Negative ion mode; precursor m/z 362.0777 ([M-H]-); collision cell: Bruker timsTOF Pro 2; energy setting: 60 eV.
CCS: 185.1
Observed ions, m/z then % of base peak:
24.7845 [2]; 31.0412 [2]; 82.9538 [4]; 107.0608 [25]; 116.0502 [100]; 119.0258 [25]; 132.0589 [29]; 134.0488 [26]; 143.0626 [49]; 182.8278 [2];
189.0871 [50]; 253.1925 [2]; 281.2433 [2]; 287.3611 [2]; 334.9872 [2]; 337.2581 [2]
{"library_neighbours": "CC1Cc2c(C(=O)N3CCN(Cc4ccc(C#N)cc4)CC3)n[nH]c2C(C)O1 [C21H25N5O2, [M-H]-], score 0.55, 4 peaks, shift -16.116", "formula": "C17H15F2N3O2S", "smiles": "c1cccc(CNS(=O)(=O)Cc2ccc(F)cc2F)c1-n1ccnc1"}
